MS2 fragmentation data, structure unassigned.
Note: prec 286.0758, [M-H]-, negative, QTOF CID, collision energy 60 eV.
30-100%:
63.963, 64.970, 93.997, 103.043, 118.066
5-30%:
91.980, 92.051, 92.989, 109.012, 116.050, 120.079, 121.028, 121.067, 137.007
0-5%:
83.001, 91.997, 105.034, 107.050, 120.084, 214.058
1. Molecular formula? C12H17NO5S
2. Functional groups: carboxylic acid, methoxy, sulfonamide, benzene ring
3. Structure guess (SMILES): C(OC)c1ccc(S(=O)(=O)N(C)CCC(=O)O)cc1
